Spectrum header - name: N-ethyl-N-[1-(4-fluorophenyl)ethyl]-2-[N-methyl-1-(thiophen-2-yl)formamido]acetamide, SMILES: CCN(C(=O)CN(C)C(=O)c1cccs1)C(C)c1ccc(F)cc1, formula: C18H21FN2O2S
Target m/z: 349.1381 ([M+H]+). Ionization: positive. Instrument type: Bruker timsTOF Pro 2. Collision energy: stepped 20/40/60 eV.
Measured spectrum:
**Abundant (30-100%)** 154.0349 154.0310 110.9898 [C5H3OS+] 198.0840
**Less abundant (5-30%)** 145.0760 230.0796 233.1691 202.9796 70.9945
